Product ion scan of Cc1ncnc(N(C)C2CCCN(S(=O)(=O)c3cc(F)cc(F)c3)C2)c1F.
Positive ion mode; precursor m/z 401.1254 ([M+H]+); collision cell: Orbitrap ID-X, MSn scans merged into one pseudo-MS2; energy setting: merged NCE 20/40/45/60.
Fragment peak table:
63.0229	567	C5H3+
131.0304	260
141.0259	591
142.0775	624	C6H9FN3+
176.9819	672	C6H3F2O2S+
206.0085	243	C7H6F2NO2S+
260.0552	999	C11H12F2NO2S+
401.1252	482	C17H20F3N4O2S+
